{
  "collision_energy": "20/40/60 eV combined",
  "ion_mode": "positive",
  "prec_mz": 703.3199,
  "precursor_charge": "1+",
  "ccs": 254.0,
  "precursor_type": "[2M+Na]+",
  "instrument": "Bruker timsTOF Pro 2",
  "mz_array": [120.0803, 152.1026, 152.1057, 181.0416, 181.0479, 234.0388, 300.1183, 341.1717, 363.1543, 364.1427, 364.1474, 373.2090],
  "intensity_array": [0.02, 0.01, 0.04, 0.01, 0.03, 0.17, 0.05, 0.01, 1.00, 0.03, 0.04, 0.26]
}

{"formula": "C17H20N6O2", "fragments": "363.1543 C17H20N6NaO2+; 234.0388 C10H5N5NaO+; 152.1057 C7H15NNaO+", "groups": "alcohol, nitrile, urea, pyridine, pyrazole", "smiles": "C(CO)CN(C(=O)Nc1cnn(-c2ncccc2C#N)c1)C1CCC1", "name": "1-[1-(3-cyanopyridin-2-yl)-1H-pyrazol-4-yl]-3-cyclobutyl-3-(3-hydroxypropyl)urea"}
